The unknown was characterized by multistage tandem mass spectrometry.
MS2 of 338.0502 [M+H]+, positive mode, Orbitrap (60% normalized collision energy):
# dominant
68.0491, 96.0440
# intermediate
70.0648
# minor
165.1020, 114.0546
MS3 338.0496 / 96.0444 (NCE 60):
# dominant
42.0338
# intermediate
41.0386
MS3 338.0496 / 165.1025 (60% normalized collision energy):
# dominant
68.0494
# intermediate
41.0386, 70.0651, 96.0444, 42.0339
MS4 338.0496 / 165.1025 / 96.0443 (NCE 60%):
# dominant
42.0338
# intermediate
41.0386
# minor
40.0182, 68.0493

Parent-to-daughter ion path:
C14H17BrN3O2+, minus C9H11BrN2O gives C5H6NO+
C14H17BrN3O2+, minus C5H4BrNO gives C9H13N2O+, minus C4H7N gives C5H6NO+
Formula	C14H16BrN3O2
Smiles	Cc1nc(CN2CCC(Oc3ccncc3Br)C2)co1
Name	3-bromo-4-({1-[(2-methyl-1,3-oxazol-4-yl)methyl]pyrrolidin-3-yl}oxy)pyridine
